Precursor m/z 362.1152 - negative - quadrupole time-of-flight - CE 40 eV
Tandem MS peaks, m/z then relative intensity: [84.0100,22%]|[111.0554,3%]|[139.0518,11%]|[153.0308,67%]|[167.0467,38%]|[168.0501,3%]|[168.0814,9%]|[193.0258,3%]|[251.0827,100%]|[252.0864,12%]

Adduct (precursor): [M-H]-. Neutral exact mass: 363.1219. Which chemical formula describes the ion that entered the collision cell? C20H16N3O4-. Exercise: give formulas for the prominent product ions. 251.0827 C15H11N2O2-, 168.0814 C12H10N-, 167.0467 C7H7N2O3-, 153.0308 C6H5N2O3-, 139.0518 C6H7N2O2-, 111.0554 C5H7N2O-, 84.0100 C3H2NO2-. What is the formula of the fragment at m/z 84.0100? C3H2NO2-. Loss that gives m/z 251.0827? C5H5NO2. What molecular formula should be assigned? C20H17N3O4. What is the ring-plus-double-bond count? 14. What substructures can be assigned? amide, imide, urea, benzene ring. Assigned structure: O=C1N(CC(=O)Nc2ccccc2-c2ccccc2)C(=O)C(=O)N1C1CC1.
